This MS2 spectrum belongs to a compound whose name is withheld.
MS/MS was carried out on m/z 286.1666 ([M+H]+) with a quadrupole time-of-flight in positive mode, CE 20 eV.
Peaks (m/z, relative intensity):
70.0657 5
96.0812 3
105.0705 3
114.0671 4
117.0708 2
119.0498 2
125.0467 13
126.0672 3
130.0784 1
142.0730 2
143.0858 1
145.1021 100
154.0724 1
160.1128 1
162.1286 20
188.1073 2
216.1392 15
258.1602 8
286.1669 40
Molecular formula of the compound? C15H19N5O. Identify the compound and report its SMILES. Cc1ccc(C2CCCN2C(=O)CCc2nn[nH]n2)cc1. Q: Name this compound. 1-[2-(4-methylphenyl)pyrrolidin-1-yl]-3-(2H-1,2,3,4-tetrazol-5-yl)propan-1-one.
